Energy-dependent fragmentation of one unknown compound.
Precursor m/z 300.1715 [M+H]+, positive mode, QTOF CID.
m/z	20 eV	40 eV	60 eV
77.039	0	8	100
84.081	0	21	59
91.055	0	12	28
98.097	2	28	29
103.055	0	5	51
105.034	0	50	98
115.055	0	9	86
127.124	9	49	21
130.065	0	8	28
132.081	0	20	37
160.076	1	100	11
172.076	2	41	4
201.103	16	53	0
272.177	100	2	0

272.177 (C16H22N3O+) is most intense at low collision energy but is overtaken by 77.039 (C6H5+) at high collision energy.
1. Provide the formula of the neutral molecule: C17H21N3O2
2. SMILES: C1CN(Cc2cc(-c3ccccc3)on2)C(C(C)C)C(=O)N1
